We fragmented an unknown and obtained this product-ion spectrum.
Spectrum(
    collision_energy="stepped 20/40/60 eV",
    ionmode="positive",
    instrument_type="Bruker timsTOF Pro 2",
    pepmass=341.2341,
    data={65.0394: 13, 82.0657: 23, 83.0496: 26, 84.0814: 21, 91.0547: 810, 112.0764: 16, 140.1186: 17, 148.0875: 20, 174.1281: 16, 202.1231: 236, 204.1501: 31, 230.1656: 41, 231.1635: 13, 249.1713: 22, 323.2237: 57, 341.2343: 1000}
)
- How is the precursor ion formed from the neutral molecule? [M+H]+
- Predicted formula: C20H28N4O
- Deduced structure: CC(C)c1nn(C)cc1NC(=O)C1CN(Cc2ccccc2)CC1C
